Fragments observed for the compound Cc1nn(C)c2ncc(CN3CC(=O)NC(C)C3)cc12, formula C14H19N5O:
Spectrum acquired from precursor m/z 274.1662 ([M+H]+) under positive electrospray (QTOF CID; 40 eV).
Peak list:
mz         RA (%)
---------------------
80.050     3
92.050     4
99.092     6
118.065    2
121.076    4
131.061    3
133.075    3
135.091    3
147.080    4
148.087    11
160.087    100
162.103    83
CCS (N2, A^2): 169.6
